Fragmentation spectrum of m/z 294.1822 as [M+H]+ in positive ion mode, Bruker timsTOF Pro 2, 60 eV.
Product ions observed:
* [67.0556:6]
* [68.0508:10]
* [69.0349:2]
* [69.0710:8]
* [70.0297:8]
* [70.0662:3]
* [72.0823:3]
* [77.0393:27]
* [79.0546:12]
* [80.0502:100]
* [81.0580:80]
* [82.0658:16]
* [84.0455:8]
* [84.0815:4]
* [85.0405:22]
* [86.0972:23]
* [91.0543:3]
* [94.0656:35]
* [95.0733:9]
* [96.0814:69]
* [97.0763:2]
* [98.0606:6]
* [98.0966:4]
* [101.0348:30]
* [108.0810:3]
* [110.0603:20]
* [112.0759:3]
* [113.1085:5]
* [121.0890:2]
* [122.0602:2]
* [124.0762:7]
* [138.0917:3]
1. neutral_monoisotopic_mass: 293.1739
2. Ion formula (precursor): C15H24N3O3+
3. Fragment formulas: 101.0348 C3H5N2O2+, 96.0814 C6H10N+, 94.0656 C6H8N+, 86.0972 C5H12N+, 85.0405 C3H5N2O+, 81.0580 C5H7N+, 80.0502 C5H6N+, 77.0393 C6H5+
4. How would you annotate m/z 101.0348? C3H5N2O2+
5. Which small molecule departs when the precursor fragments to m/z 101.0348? C12H19NO
6. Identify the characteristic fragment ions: 86.0972 = leucine/isoleucine immonium
7. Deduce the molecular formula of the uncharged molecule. C15H23N3O3
8. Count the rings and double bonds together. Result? 6
9. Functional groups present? imide; urea
10. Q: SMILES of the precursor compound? CCC(C)C1NC(=O)N(CC(C)c2c(C)noc2C)C1=O
